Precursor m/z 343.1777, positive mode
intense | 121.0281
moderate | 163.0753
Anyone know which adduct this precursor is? [M+H]+
Identify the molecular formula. C18H22N4O3
RDBE: 10
Molecular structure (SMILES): CC(C)Oc1ccc(C(=O)Nc2nn(C)c3c2C(C)CC(=O)N3)cc1
Instrument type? Orbitrap ID-X
Collision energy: 45% (normalized)
